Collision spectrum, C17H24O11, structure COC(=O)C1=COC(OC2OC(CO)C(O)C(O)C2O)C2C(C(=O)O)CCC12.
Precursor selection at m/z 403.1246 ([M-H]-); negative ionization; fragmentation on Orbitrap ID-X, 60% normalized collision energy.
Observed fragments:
Strong [>30%]: [101.0241 [C4H5O3-], 68.9979 [C3HO2-], 119.0499 [C8H7O-], 59.0135 [C2H3O2-], 65.0393 [C5H5-], 147.0449 [C9H7O2-], 165.0553 [C9H9O3-]]
Medium [5-30%]: [139.0398 [C7H7O3-], 71.0135 [C3H3O2-], 95.0499 [C6H7O-], 91.0550 [C7H7-], 127.0397 [C6H7O3-], 137.0605 [C8H9O2-], 67.0186 [C4H3O-], 93.0342 [C6H5O-], 121.0293 [C7H5O2-], 85.0292 [C4H5O2-], 83.0135 [C4H3O2-], 179.0710 [C10H11O3-], 121.0656 [C8H9O-]]
